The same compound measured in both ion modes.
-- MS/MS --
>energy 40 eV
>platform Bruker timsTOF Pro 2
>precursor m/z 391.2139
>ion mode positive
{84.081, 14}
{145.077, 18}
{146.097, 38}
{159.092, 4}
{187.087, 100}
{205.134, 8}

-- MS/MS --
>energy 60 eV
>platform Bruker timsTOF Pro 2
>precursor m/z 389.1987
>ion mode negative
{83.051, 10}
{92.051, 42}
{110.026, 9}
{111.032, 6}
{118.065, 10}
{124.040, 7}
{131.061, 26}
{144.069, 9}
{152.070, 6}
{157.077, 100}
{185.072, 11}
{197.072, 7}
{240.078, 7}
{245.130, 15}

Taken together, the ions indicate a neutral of 390.2066 from 391.2139 as [M+H]+; 390.2060 from 389.1987 as [M-H]-.
Q: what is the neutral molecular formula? C23H26N4O2
Fragmentation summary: from the [M-H]- precursor, 245.130 C14H17N2O2-; 185.072 C11H9N2O-; 157.077 C10H9N2-; 131.061 C8H7N2-; 92.051 C6H6N-
Write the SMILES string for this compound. Cc1cccc2[nH]c(CCC(=O)N(C)C3CCCN(c4ccccc4)C3=O)nc12
